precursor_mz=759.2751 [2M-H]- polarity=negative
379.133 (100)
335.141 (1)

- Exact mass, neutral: 380.1406
- Suggest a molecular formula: C18H24N2O5S
- Fragment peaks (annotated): 379.133 C18H23N2O5S-
- Instrument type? Bruker timsTOF Pro 2
- Collision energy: 40 eV
- Collision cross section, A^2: 258.1
